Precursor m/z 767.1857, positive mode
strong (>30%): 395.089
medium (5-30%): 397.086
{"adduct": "[2M+Na]+", "neutral_mass": "372.0989", "formula": "C18H17ClN4O3", "instrument": "Bruker timsTOF Pro 2", "collision_energy": "stepped 20/40/60 eV", "ccs": "251.5"}
